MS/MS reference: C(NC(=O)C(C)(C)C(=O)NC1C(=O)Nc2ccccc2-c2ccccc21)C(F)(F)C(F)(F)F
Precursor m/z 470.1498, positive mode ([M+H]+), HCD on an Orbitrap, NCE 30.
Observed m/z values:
strong at m/z 180.0808.
medium at m/z 208.0759,218.0600,225.1025,251.0815.
weak at m/z 190.0650,207.0918,293.1287,321.1234.
